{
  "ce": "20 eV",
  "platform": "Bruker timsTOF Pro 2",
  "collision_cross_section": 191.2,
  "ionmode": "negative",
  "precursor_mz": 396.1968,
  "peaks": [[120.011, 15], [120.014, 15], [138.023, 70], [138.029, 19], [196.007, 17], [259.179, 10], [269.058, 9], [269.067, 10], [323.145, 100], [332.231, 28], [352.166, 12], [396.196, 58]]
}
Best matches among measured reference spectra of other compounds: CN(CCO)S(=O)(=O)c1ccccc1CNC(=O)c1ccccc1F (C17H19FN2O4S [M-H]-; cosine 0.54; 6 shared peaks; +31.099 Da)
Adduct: [M-H]-
Give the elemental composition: C19H31N3O4S
Annotated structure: S(=O)(=O)(c1ccccc1CNC(=O)N1CC(CC)CCC1C)N(C)CCO
